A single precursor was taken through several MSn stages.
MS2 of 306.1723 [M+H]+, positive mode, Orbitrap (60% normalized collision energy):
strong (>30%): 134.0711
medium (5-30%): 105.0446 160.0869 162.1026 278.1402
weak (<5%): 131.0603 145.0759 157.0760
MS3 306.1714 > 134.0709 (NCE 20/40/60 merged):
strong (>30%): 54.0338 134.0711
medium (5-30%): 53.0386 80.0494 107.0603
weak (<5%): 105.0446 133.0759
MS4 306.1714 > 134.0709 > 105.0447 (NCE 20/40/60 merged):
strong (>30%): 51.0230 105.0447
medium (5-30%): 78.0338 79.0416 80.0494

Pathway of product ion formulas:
C18H20N5+ -(C11H12N2)-> C7H8N3+ -(CH3N)-> C6H5N2+
Question: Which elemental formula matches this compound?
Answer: C18H19N5
Question: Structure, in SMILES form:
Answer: c1ccc2c(c1)ncn2C1CN(c2cc(C3CCC3)ncn2)C1
